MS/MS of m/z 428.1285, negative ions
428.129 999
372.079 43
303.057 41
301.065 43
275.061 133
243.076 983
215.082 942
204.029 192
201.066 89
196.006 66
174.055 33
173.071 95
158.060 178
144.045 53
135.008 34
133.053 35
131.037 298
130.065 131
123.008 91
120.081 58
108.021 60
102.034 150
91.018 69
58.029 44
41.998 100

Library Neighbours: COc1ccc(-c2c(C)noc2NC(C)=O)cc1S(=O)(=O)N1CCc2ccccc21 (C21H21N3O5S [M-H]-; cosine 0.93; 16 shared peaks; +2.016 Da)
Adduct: [M-H]-
Neutral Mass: 429.1358
Candidate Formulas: C21H23N3O5S (-0.2 ppm), C14H17F6N7O2 (+2.3 ppm), C16H18F3N7O4 (-3.4 ppm), C26H20FNO4 (-4.3 ppm); 102 CHNOPSFCl formulas within 5 ppm
Formula: C21H23N3O5S
Fragments: 243.076 C13H11N2O3-, 215.082 C12H11N2O2-, 201.066 C11H9N2O2-, 196.006 C8H6NO3S-, 173.071 C10H9N2O-, 120.081 C8H10N-, 102.034 C7H4N-, 41.998 CNO-
Diagnostic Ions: 41.998 = cyanate
Groups: amide; methoxy; aniline nitrogen; sulfonamide; benzene ring
Name: N-(4-{4-METHOXY-3-[METHYL(4-METHYLPHENYL)SULFAMOYL]PHENYL}-3-METHYL-1,2-OXAZOL-5-YL)ACETAMIDE
Smiles: COc1ccc(-c2c(C)noc2NC(C)=O)cc1S(=O)(=O)N(C)c1ccc(C)cc1
Instrument: Orbitrap ID-X
Collision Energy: merged NCE 20/45/60
